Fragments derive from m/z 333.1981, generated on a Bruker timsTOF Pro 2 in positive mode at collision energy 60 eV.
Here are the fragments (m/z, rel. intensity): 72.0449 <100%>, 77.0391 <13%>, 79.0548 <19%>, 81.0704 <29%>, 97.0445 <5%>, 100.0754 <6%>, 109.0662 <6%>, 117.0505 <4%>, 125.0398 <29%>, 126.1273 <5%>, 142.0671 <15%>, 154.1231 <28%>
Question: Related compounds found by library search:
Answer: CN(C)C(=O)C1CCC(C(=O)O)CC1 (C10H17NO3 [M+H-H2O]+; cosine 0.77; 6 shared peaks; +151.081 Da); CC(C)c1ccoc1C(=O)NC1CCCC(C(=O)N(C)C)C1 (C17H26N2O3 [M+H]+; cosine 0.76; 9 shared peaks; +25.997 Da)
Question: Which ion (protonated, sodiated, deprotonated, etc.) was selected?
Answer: [M+H]+
Question: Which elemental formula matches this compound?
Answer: C16H26F2N2O3
Question: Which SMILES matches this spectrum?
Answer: C1CCCC1(O)C(F)(F)C(=O)NC1CCCC(C(=O)N(C)C)C1
